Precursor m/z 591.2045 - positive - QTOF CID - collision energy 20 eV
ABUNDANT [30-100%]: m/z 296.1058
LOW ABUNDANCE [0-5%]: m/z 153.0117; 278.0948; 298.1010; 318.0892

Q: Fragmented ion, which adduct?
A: [2M+H]+
Q: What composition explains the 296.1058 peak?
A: C15H19ClNO3+
Q: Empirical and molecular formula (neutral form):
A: C15H18ClNO3
Q: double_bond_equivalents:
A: 7
Q: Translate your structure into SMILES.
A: Cc1cccc(C(=O)N(CCC(=O)O)CC2CC2)c1Cl
Q: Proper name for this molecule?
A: 3-[1-(2-chloro-3-methylphenyl)-N-(cyclopropylmethyl)formamido]propanoic acid
